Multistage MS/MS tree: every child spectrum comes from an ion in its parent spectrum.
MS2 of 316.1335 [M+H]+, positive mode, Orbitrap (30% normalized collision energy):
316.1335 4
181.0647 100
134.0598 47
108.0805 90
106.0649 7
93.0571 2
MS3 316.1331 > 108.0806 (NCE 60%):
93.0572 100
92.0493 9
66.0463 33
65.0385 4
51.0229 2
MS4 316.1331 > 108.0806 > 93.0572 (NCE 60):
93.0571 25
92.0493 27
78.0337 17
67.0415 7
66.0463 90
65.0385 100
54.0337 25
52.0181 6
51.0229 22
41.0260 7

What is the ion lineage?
C21H18NO2+ -(C14H8O2)-> C7H10N+ -(CH3)-> C6H7N+
- What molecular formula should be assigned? C21H17NO2
- Identity: N-methyl-2-naphtho[2,1-b]furan-1-yl-N-phenylacetamide
- SMILES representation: CN(C(=O)Cc1coc2ccc3ccccc3c12)c1ccccc1
